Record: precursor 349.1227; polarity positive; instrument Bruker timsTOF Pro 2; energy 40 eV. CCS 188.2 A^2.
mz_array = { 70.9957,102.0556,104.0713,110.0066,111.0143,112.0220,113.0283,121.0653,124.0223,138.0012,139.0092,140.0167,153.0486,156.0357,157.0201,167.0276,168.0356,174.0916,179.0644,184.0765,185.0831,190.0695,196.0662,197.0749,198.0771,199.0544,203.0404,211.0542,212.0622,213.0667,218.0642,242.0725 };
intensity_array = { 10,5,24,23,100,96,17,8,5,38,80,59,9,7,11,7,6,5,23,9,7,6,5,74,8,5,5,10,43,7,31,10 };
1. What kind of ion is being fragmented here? [M+H]+
2. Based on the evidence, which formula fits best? C17H20N2O4S
3. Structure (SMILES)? O1COC(CNC(=O)Cc2csc(COc3ccc(C)cc3)n2)C1
4. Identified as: N-[(1,3-dioxolan-4-yl)methyl]-2-{2-[(4-methylphenoxy)methyl]-1,3-thiazol-4-yl}acetamide
